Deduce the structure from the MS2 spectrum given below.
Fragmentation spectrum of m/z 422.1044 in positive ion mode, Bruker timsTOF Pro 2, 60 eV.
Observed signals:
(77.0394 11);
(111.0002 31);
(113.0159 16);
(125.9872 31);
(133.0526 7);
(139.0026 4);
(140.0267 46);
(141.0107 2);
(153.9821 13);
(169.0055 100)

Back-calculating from [M+H]+, 422.1044 - 1.0073 yields a neutral mass of 421.0971 Da.
Elemental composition C20H21Cl2N3O3 (+2.7 ppm, RDBE 11), picked from 215 formulas within 10 ppm.
Identify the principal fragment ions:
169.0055 C8H6ClO2+, loss of C12H16ClN3O
140.0267 C7H7ClN+, loss of C13H15ClN2O3
113.0159 C6H6Cl+, loss of C14H16ClN3O3
111.0002 C6H4Cl+, loss of C14H18ClN3O3
77.0394 C6H5+, loss of C14H17Cl2N3O3; phenyl
Substructure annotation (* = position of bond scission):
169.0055 *C(=O)c1cc(Cl)ccc1OC
113.0159 *c1ccc(Cl)cc1
111.0002 *c1ccc(Cl)cc1
77.0394 *c1ccc(*)cc1
Record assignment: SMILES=COc1ccc(Cl)cc1C(=O)N1CCN(C(C(N)=O)c2ccc(Cl)cc2)CC1; formula=C20H21Cl2N3O3
